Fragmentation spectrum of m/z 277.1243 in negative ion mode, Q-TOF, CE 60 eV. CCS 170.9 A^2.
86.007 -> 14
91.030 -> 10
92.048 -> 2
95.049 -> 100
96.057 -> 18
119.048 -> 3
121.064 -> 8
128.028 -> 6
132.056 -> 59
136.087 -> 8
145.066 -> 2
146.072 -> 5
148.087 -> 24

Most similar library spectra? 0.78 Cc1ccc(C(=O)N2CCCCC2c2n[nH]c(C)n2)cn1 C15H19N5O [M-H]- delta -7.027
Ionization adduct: [M-H]-
Elemental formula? C12H18N6S
SMILES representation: n1sc(N2CCCCC2c2n[nH]c(C)n2)nc1CC
